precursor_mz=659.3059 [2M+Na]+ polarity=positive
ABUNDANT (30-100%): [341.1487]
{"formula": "C17H22N2O4", "instrument": "Bruker timsTOF Pro 2", "collision_energy": "stepped 20/40/60 eV", "ccs": "257.0"}
